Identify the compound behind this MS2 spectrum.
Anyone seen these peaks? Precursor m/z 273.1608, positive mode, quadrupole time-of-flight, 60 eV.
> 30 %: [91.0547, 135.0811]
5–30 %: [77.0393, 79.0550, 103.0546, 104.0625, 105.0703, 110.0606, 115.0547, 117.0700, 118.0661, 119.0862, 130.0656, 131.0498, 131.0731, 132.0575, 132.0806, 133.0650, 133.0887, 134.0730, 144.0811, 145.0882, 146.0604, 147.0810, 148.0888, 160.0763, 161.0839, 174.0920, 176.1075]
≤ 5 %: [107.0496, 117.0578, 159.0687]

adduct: [M+H]+
formula: C16H20N2O2
smiles: COc1ccc2c(c1)CN(Cc1nc(C)c(C)o1)CC2
